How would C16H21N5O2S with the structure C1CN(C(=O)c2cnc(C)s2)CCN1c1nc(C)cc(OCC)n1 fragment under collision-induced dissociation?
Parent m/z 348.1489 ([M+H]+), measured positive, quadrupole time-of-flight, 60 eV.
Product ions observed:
TALL (30-100%): 98.006 [C4H4NS+]. MEDIUM (5-30%): 126.002 [C5H4NOS+]. SHORT (0-5%): 152.082 [C7H10N3O+].
CCS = 176.9
